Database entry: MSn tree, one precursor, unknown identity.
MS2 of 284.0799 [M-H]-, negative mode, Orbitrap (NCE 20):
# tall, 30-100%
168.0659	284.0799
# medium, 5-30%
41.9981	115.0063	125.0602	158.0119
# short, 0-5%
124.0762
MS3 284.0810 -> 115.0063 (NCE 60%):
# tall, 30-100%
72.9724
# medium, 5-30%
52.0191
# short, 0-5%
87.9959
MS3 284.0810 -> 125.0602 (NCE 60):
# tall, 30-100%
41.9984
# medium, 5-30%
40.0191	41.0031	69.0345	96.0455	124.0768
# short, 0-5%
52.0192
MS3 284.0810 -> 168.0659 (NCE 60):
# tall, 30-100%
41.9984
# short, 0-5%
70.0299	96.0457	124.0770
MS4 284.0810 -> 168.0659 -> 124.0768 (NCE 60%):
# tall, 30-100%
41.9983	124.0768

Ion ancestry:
C12H15ClN3O3- -(C8H11NO3)-> C4H4ClN2-
C12H15ClN3O3- -(C5H6ClN3O)-> C7H9O2-
C12H15ClN3O3- -(C4H5ClN2)-> C8H10NO3- -(CO2)-> C7H10NO-
Question: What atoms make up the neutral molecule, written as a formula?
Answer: C12H16ClN3O3
Question: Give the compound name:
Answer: 4-(4-chloro-1-methyl-1H-pyrazole-5-amido)cyclohexane-1-carboxylic acid
Question: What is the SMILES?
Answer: Cn1ncc(Cl)c1C(=O)NC1CCC(C(=O)O)CC1
